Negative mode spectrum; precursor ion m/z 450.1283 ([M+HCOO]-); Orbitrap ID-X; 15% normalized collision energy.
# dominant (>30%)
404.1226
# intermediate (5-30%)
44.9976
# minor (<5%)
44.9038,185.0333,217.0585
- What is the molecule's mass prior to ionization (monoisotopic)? 405.1300
- What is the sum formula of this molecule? C20H18F3N3O3
- Predicted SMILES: O=C(Cn1c(C(F)(F)F)nc2ccccc21)NCc1ccc2c(c1)OCCCO2
- Assigned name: N-[(3,4-DIHYDRO-2H-1,5-BENZODIOXEPIN-7-YL)METHYL]-2-[2-(TRIFLUOROMETHYL)-1H-1,3-BENZODIAZOL-1-YL]ACETAMIDE
